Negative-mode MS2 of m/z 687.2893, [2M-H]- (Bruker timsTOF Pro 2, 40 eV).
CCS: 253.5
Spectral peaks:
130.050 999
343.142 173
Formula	C17H20N4O4
Smiles	CCc1c(NC(=O)N2CCOC(C(=O)O)C2)cnn1-c1ccccc1
